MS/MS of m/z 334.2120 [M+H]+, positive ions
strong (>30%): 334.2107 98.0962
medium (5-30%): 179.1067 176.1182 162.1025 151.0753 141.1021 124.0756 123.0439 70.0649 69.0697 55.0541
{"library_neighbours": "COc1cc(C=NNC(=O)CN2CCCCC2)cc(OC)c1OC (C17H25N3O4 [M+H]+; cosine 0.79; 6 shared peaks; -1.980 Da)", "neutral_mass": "333.2052", "candidate_formulas": "C18H27N3O3 (-1.6 ppm), C11H24FN9O2 (+3.1 ppm), C11H27N9OS (-3.6 ppm), C15H28FN3O4 (-5.0 ppm); 9 CHNOPSFCl formulas within 5 ppm", "formula": "C18H27N3O3", "precursor_ion": "C18H28N3O3+", "fragments": "176.1182 C10H14N3+; 141.1021 C7H13N2O+; 124.0756 C7H10NO+; 98.0962 C6H12N+; 55.0541 C4H7+", "groups": "amide, tertiary amine, benzene ring, piperidine", "smiles": "CCOc1ccc(C=NNC(=O)CN2CCCCC2)cc1OCC", "instrument": "Orbitrap ID-X, MSn scans merged into one pseudo-MS2", "collision_energy": "NCE 20/30/40/60 merged"}
